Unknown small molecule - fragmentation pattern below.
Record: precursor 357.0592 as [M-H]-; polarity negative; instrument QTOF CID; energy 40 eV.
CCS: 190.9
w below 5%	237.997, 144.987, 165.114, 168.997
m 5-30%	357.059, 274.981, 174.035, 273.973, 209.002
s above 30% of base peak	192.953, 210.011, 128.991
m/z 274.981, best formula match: C8H5ClFN4O2S-. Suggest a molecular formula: C14H16ClFN4O2S. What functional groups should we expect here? sulfonamide; benzene ring; aryl fluoride; aryl chloride. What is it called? 3-chloro-N-(1-cyclohexyl-1H-1,2,4-triazol-3-yl)-5-fluorobenzene-1-sulfonamide. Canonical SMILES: O=S(=O)(Nc1ncn(C2CCCCC2)n1)c1cc(F)cc(Cl)c1.
